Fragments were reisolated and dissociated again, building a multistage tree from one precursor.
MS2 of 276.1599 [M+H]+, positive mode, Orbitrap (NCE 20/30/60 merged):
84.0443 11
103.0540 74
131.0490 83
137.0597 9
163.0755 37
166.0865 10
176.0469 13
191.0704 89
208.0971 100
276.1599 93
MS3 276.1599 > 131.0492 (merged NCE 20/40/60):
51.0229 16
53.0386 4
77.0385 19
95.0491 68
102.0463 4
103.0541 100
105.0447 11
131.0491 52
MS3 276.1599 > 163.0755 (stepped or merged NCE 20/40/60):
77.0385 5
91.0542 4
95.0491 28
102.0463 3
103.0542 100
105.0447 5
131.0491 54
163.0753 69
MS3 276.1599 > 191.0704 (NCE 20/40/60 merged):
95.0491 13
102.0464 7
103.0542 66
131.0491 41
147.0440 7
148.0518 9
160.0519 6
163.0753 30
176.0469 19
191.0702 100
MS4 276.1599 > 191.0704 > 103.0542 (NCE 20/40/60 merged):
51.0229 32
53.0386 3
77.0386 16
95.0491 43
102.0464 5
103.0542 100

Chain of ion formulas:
C16H22NO3+ -(C7H15NO2)-> C9H7O+
C16H22NO3+ -(C6H11NO)-> C10H11O2+
C16H22NO3+ -(C5H11N)-> C11H11O3+ -(C3H4O3)-> C8H7+
{"formula": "C16H21NO3", "class": "Phenylpyrrolidines", "smiles": "COc1ccc(C2CNC(=O)C2)cc1OC1CCCC1", "name": "Rolipram"}
